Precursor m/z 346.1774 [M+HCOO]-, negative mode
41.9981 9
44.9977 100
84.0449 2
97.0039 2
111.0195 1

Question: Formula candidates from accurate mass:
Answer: C17H23N3O2 (+0.6 ppm), C12H26F3N3S (-2.5 ppm), C12H24ClN7 (+3.4 ppm); 10 CHNOPSFCl formulas within 5 ppm
Question: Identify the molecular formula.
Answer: C17H23N3O2
Question: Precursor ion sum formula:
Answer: C18H24N3O4-
Question: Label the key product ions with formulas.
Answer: 41.9981 CNO-
Question: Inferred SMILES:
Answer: CCc1onc(C)c1NC(=O)NC(C)c1cc(C)cc(C)c1
Question: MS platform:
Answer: Orbitrap ID-X
Question: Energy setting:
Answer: NCE 60%
